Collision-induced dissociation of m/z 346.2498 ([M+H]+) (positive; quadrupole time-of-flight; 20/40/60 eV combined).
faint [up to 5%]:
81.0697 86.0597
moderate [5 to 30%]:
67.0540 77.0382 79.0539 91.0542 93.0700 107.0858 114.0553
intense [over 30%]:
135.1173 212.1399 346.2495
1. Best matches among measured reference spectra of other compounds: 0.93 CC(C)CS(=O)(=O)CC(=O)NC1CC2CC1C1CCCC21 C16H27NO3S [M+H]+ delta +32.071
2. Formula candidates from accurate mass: C13H31N9S (+0.6 ppm), C20H31N3O2 (+2.6 ppm), C25H31N (-9.1 ppm), C18H30F3N3 (+9.7 ppm); 14 CHNOPSFCl formulas within 10 ppm
3. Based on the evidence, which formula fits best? C20H31N3O2
4. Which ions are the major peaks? 212.1399 C10H18N3O2+; 135.1173 C10H15+; 107.0858 C8H11+; 93.0700 C7H9+; 79.0539 C6H7+
5. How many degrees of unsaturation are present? 7
6. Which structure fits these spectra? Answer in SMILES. CN(C(=O)CCc1nc(C(C)(C)C)no1)C1C2CC3CC(C2)CC1C3
